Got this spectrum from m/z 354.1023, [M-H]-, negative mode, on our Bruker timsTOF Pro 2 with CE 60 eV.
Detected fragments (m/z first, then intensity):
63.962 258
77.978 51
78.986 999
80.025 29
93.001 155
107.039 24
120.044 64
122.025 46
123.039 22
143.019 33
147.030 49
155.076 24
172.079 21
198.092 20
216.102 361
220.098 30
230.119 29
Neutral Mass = 355.1090
Formula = C16H21NO6S
Fragments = 216.102 C13H14NO2-, 120.044 C7H6NO-, 93.001 C2H5O2S-, 78.986 CH3O2S-, 63.962 O2S-
Smiles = CS(=O)(=O)Cc1ccc(C(=O)N2C(C(=O)O)CC3CCCCC32)o1
